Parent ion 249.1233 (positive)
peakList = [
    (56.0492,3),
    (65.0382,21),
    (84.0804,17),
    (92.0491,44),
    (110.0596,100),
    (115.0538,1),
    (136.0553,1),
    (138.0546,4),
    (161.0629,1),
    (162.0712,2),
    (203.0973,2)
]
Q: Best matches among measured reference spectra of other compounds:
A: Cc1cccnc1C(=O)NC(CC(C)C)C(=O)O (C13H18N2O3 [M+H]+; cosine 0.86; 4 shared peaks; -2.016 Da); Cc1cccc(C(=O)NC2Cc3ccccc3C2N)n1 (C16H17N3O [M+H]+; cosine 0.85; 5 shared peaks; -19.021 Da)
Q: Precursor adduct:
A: [M+H]+
Q: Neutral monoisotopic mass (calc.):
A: 248.1161
Q: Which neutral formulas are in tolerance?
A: C13H16N2O3 (-0.3 ppm), C11H18F2N2S (+0.6 ppm), C8H17ClN6O (+3.2 ppm), C10H17FN2O4 (-4.9 ppm), C8H16F4N2O2 (+5.0 ppm); 6 CHNOPSFCl formulas within 5 ppm
Q: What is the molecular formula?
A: C13H16N2O3
Q: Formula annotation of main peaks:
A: 138.0546 C7H8NO2+; 110.0596 C6H8NO+; 92.0491 C6H6N+; 84.0804 C5H10N+; 65.0382 C5H5+; 56.0492 C3H6N+
Q: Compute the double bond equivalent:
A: 7
Q: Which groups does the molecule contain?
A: carboxylic acid; amide; pyridine; piperidine
Q: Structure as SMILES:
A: Cc1cccc(C(=O)N2CCCCC2C(=O)O)n1
Q: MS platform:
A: Orbitrap ID-X
Q: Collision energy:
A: NCE 60%
